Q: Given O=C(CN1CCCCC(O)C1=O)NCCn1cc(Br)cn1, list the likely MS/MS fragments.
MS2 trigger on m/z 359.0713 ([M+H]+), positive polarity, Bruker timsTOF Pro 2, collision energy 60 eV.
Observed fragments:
tall (above 30% of base peak):
70.0658 [C4H8N+], 85.0656 [C5H9O+], 114.0918 [C6H12NO+]
medium (5-30%):
67.0547 [C5H7+], 96.0811 [C6H10N+], 142.0864 [C7H12NO2+]
short (below 5%):
68.0483 [C4H6N+]
CCS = 170.7
